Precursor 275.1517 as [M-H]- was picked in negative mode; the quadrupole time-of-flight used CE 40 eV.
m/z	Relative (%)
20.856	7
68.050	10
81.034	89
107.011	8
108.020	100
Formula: C14H20N4O2
Fragments: 108.020 C4H2N3O-, 81.034 C5H5O-, 68.050 C4H6N-
Smiles: CC(C1CC1)n1cc(NC(=O)NC2C3COCC32)cn1
Name: 1-[1-(1-cyclopropylethyl)-1H-pyrazol-4-yl]-3-[(1R,5S,6R)-3-oxabicyclo[3.1.0]hexan-6-yl]urea
